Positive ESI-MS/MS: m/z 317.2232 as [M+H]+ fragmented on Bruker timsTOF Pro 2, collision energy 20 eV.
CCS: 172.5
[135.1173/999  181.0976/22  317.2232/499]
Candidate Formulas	C12H28N8S (+0.5 ppm), C19H28N2O2 (+2.7 ppm), C18H33ClO2 (-3.1 ppm), C16H32N2O2S (-8.0 ppm); 12 CHNOPSFCl formulas within 10 ppm
Formula	C19H28N2O2
Smiles	CC1OCCC1C(=O)N(CCC#N)C12CC3CC(CC(C3)C1)C2
